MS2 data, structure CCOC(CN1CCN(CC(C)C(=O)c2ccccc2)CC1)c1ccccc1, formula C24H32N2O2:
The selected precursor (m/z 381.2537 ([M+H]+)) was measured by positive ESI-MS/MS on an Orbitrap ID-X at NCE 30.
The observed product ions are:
>30%: 97.076 [C5H9N2+], 201.139 [C13H17N2+], 247.181 [C15H23N2O+]
5-30%: 98.084 [C5H10N2+], 105.033 [C7H5O+]
<5%: 70.065 [C4H8N+], 99.092 [C5H11N2+], 203.154 [C13H19N2+]
